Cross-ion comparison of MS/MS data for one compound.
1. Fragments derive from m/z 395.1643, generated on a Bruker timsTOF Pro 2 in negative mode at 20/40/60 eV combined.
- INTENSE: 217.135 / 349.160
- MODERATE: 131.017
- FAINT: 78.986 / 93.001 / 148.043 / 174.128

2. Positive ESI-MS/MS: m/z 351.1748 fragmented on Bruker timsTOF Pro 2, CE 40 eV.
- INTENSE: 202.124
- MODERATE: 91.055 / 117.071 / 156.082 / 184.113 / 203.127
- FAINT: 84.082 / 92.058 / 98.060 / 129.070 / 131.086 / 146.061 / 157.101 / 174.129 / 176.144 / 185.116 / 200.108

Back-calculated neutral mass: 350.1661 from 395.1643 as [M+HCOO]-; 350.1675 from 351.1748 as [M+H]+.
{"formula": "C18H26N2O3S", "fragments": "from the [M+HCOO]- precursor, 349.160 C18H25N2O3S-; 217.135 C13H17N2O-; 131.017 C5H7O2S-; 78.986 CH3O2S-", "smiles": "O=C(NC1CCCS(=O)(=O)C1)N1CCCCC1Cc1ccccc1"}
